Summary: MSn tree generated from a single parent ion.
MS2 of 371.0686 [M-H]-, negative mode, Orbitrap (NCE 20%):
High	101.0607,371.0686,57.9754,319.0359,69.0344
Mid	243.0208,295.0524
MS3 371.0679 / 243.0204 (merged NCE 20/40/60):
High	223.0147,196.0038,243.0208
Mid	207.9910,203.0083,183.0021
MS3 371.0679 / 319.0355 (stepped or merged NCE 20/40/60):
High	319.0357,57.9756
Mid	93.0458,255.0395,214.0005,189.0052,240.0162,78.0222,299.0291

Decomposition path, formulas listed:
C16H14F3N2O3S-, minus CH5FO gives C15H9F2N2O2S-
1. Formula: C16H15F3N2O3S
2. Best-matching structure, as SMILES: c1c(F)cc(F)c(-c2nc(NC(=O)C(CC)C(=O)OC)sc2C)c1F
